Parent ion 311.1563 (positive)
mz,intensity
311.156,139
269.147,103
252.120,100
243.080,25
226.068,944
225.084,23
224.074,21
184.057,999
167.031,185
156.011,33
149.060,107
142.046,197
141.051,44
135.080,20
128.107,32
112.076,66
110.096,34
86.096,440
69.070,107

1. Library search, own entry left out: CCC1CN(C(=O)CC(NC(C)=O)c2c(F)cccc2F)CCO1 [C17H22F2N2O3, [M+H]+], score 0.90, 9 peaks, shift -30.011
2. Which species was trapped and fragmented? [M+H]+
3. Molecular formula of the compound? C16H20F2N2O2
4. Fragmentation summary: 226.068 C11H10F2NO2+; 184.057 C9H8F2NO+; 86.096 C5H12N+
5. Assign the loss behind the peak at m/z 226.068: C5H11N
6. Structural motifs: amide, benzene ring, aryl fluoride
7. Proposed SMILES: CC(=O)NC(CC(=O)NC1CCCC1)c1c(F)cccc1F
8. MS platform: Orbitrap ID-X
9. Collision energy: NCE 20
